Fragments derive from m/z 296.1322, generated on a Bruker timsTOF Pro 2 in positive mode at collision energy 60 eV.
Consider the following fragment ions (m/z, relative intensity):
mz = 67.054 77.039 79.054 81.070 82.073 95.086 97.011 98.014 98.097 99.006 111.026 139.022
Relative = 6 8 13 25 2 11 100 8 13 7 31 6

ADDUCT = [M+H]+
FORMULA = C15H21NO3S
SMILES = O=C(O)CC1(NC(=O)CCc2ccsc2)CCCCC1
